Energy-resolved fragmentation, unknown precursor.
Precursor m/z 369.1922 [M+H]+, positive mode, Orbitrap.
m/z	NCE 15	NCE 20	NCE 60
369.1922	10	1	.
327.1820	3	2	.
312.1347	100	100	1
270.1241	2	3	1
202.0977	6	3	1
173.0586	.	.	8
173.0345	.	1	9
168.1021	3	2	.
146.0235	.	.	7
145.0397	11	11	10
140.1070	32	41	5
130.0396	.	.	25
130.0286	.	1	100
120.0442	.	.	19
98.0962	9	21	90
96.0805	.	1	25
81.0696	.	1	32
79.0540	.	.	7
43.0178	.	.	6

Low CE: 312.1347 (C17H18N3O3+) most intense. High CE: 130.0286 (C8H4NO+) most intense.
Formula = C20H24N4O3
Smiles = c1(-c2noc(C(NC(C)=O)C3CCCC3)n2)ccc(C(=O)NC2CC2)cc1
